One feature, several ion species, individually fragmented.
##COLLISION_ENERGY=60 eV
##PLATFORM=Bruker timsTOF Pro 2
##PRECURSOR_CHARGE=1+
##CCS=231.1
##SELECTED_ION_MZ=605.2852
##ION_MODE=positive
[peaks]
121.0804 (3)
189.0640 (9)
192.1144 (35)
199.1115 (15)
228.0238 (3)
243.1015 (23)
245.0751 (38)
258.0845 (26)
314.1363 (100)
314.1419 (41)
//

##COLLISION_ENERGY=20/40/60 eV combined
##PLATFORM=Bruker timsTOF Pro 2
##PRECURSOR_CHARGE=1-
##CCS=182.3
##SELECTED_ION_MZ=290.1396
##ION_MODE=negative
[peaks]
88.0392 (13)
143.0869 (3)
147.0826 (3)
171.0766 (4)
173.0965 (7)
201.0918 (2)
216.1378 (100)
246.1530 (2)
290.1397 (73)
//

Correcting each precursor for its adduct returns 291.1480 from 605.2852 as [2M+Na]+, 291.1469 from 290.1396 as [M-H]-.
Identify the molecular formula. C16H21NO4. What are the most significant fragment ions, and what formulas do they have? from the [M-H]- precursor, 216.1378 C14H18NO-; 173.0965 C12H13O-; 147.0826 C10H11O-; 88.0392 C3H6NO2-. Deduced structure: Cc1ccc(C2OCCCC2C(=O)N(C)CC(=O)O)cc1.
